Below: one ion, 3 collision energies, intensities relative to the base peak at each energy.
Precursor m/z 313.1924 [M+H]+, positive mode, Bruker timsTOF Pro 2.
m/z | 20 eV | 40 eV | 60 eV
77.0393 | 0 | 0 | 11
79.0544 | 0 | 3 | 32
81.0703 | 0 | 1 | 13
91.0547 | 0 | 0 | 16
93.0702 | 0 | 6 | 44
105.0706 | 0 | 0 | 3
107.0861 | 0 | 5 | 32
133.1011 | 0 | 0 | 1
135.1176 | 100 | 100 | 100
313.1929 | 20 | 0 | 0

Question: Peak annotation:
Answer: 135.1176 C10H15+, 107.0861 C8H11+, 93.0702 C7H9+, 81.0703 C6H9+, 79.0544 C6H7+
Question: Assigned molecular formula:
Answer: C19H24N2O2
Question: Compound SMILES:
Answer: Cc1cc(C(=O)N(CCC#N)C23CC4CC(CC(C4)C2)C3)co1
